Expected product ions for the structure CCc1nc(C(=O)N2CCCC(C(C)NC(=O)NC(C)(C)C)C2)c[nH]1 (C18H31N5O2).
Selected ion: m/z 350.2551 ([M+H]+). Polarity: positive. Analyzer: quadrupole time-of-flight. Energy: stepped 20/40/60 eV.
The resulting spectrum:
95.0608 78 C5H7N2+
112.1127 110 C7H14N+
123.0560 999 C6H7N2O+
140.0825 30 C6H10N3O+
155.1186 195 C8H15N2O+
234.1610 64 C13H20N3O+
251.1876 485 C13H23N4O+
277.1675 929 C14H21N4O2+
350.2558 67 C18H32N5O2+
